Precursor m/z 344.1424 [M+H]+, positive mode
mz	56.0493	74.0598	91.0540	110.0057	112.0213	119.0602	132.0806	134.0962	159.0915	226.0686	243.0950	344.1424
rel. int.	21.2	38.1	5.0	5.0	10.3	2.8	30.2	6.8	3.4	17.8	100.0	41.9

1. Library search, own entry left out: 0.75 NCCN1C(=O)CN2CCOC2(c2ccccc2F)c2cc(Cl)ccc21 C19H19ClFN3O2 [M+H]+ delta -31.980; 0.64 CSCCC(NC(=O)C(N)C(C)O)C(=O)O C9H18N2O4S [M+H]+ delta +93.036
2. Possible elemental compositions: C18H21N3O2S (-0.9 ppm), C9H23FN7O2PS (-1.3 ppm), C14H24ClF2NO4 (-3.1 ppm), C15H22FN3O3S (-4.3 ppm); 27 CHNOPSFCl formulas within 5 ppm
3. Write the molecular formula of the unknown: C18H21N3O2S
4. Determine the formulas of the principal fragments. 243.0950 C14H15N2S+; 226.0686 C14H12NS+; 134.0962 C9H12N+; 132.0806 C9H10N+; 112.0213 C5H6NS+; 110.0057 C5H4NS+; 74.0598 C3H8NO+; 56.0493 C3H6N+
5. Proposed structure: Cc1ccc(C2=NN(C(=O)CNCCO)C(c3cccs3)C2)cc1
6. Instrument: Orbitrap ID-X
7. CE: NCE 20/30/60 merged
